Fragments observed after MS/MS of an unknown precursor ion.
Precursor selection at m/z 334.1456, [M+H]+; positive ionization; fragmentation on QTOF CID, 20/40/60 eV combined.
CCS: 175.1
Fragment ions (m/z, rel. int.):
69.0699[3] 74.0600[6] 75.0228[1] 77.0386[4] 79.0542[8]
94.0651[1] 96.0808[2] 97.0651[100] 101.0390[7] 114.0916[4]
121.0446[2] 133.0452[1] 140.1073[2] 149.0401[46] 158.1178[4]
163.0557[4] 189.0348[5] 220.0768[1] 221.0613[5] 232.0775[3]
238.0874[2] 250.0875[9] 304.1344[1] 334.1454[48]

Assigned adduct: [M+H]+. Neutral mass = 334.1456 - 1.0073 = 333.1383 Da.
Elemental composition C18H20FNO4 (+2.1 ppm, RDBE 9), picked from 49 formulas within 10 ppm.
Given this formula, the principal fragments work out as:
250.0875 C13H13FNO3+, loss of C5H8O
221.0613 C12H10FO3+, loss of C6H11NO
189.0348 C11H6FO2+, loss of C7H15NO2
149.0401 C9H6FO+, loss of C9H15NO3
101.0390 C8H5+, loss of C10H16FNO4
97.0651 C6H9O+, loss of C12H12FNO3
79.0542 C6H7+, loss of C12H14FNO4
77.0386 C6H5+, loss of C12H16FNO4; phenyl
74.0600 C3H8NO+, loss of C15H13FO3
Q: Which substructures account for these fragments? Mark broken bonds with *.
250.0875 *CN(CCO*)C(=O)Cc1coc2cc(F)ccc12
149.0401 *Cc1coc2cc(F)ccc12
97.0651 *CC1(*)CCCOC1
Confirmed: O=C(Cc1coc2cc(F)ccc12)N1CCOC2(CCCOC2)C1 (C18H20FNO4).
